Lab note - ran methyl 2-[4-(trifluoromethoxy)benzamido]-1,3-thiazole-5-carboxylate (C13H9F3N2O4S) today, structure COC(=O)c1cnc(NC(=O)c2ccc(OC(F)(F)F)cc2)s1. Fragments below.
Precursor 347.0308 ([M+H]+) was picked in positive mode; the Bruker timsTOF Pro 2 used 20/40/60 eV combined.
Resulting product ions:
m/z 75.0236 (6)
m/z 95.0295 (32)
m/z 123.0350 (2)
m/z 161.0213 (11) [C7H4F3O+]
m/z 189.0163 (100) [C8H4F3O2+]
m/z 329.0206 (3) [C13H8F3N2O3S+]
m/z 347.0318 (18) [C13H10F3N2O4S+]
CCS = 174.9
